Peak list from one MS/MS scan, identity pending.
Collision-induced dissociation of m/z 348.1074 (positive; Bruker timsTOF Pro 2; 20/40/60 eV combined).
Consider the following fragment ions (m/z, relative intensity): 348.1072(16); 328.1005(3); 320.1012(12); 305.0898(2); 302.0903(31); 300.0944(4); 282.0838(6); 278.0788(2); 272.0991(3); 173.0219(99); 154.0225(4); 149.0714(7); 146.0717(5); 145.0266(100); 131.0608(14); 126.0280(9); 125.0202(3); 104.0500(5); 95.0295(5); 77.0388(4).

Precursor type [M+H]+; M(neutral) = 348.1074 - 1.0073 = 347.1001 Da.
Formula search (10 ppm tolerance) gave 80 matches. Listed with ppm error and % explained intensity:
C11H18FN7OS2 +0.9 ppm, 100%
C13H13F4N5O2 -1.2 ppm, 96%
C16H12F3N5O +2.1 ppm, 100%
Candidate C16H12F3N5O preferred (+2.1 ppm, RDBE 12); candidates such as C11H18FN7OS2 achieve the same coverage only with more heteroatom kinds.
With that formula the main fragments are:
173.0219 C8H4F3O+, loss of C8H9N5
145.0266 C7H4F3+, loss of C9H9N5O
104.0500 C7H6N+, loss of C9H7F3N4O
77.0388 C6H5+, loss of C10H8F3N5O; phenyl
Solution: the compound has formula C16H12F3N5O and SMILES Cc1ccc(-n2cnnn2)cc1NC(=O)c1ccc(C(F)(F)F)cc1.
